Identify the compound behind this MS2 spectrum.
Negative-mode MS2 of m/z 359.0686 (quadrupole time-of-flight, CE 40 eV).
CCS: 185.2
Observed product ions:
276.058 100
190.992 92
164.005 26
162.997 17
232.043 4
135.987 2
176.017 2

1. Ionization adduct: [M-H]-
2. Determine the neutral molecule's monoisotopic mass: 360.0755
3. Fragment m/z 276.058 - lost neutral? C2H2F3
4. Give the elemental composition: C15H15F3N2O3S
5. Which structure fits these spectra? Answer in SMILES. O=C(Nc1nc2ccc(OCC(F)(F)F)cc2s1)C1CCOCC1
